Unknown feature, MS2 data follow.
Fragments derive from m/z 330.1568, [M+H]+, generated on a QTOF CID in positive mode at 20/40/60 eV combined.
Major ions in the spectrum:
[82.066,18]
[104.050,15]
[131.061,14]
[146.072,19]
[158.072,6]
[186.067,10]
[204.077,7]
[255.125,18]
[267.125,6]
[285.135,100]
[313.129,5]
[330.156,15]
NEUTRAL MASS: 329.1488
PRECURSOR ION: C16H20N5O3+
FRAGMENTS: 285.135 C15H17N4O2+, 146.072 C8H8N3+, 82.066 C5H8N+
NEUTRAL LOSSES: CH3NO (formamide (or NH3 + CO)) to 285.135
FORMULA: C16H19N5O3
RDBE: 10
GROUPS: amide, benzene ring
SMILES: NC(=O)C1(NC(=O)Cn2cnc(-c3ccccc3)n2)CCOCC1
